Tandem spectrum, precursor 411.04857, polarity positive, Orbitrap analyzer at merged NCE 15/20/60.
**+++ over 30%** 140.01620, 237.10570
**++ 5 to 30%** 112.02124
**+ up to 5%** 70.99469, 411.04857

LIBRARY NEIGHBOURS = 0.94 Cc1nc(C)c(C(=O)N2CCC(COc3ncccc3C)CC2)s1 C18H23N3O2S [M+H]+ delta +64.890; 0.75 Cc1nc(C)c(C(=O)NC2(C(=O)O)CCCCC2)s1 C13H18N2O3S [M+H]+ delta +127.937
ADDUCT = [M+H]+
FORMULA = C16H19BrN4O2S
FRAGMENTS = 237.10570 C12H17N2OS+; 140.01620 C6H6NOS+; 112.02124 C5H6NS+
GROUPS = amide, piperidine, thiazole, pyrimidine, aryl bromide
SMILES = Cc1nc(C)c(C(=O)N2CCCC(COc3ncc(Br)cn3)C2)s1
